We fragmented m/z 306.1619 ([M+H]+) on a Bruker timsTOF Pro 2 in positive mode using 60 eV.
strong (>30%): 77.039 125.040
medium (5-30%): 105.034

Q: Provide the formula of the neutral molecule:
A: C16H20FN3O2
Q: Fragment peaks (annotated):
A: 125.040 C7H6FO+, 105.034 C7H5O+, 77.039 C6H5+
Q: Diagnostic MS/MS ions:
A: 77.039 = phenyl
Q: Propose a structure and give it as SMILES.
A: CCOc1ccc(CN2CCC(c3nc(C)no3)C2)cc1F
Q: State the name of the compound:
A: 5-{1-[(4-ethoxy-3-fluorophenyl)methyl]pyrrolidin-3-yl}-3-methyl-1,2,4-oxadiazole
